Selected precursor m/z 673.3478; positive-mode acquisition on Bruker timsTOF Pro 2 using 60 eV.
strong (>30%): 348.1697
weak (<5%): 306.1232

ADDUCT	[2M+Na]+
FORMULA	C19H23N3O2
RDBE	10
SMILES	CC(C)Oc1cccnc1C(=O)N1CCN(c2ccccc2)CC1
